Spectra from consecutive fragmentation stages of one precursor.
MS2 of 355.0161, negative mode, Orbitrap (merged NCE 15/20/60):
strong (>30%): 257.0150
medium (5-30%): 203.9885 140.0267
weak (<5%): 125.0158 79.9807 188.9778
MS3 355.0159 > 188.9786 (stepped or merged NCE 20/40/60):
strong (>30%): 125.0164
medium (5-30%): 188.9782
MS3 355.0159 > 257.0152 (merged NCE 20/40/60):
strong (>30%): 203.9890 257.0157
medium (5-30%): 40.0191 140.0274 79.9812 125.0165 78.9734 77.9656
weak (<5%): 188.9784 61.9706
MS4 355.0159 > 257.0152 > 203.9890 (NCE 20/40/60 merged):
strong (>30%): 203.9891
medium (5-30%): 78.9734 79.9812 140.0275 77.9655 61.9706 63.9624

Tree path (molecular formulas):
C14H12ClN2O5S- -(C7H6N2O3)-> C7H6ClO2S-
C14H12ClN2O5S- -(C4H2O3)-> C10H10ClN2O2S- -(C3H3N)-> C7H7ClNO2S-
Q: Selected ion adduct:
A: [M-H]-
Q: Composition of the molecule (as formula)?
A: C14H13ClN2O5S
Q: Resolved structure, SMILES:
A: Cc1cc(Cl)ccc1S(=O)(=O)N1CCc2onc(C(=O)O)c2C1
